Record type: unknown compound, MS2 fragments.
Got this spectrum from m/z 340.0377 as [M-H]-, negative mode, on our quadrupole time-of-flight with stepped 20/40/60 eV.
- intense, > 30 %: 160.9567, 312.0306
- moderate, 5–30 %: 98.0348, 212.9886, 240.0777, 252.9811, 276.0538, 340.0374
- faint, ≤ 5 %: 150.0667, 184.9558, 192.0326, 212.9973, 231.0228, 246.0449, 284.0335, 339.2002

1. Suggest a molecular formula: C13H13Cl2N5O2
2. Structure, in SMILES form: C(C(=O)NC1CCCOc2c1ccc(Cl)c2Cl)n1cnnn1
